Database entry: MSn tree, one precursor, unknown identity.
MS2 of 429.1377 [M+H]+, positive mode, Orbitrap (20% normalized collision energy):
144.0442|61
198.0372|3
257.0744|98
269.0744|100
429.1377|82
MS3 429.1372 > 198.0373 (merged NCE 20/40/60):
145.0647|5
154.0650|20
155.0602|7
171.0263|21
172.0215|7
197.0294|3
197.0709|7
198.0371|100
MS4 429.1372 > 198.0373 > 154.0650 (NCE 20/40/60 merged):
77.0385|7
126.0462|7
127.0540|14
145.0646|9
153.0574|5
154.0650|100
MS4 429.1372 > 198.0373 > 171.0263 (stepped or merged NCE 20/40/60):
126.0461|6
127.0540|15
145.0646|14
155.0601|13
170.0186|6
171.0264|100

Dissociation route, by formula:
C24H21N4O2S+ -(C12H13N3O2)-> C12H8NS+ -(CS)-> C11H8N+
C24H21N4O2S+ -(C12H13N3O2)-> C12H8NS+ -(CHN)-> C11H7S+
Q: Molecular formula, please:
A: C24H20N4O2S
Q: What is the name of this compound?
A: N-[(6-ETHYL-5-OXO-5,6-DIHYDROPYRIDO[2,3-B][1,5]BENZOTHIAZEPIN-9-YL)METHYL]-1H-INDOLE-4-CARBOXAMIDE
Q: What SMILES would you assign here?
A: CCN1C(=O)c2cccnc2Sc2cc(CNC(=O)c3cccc4[nH]ccc34)ccc21
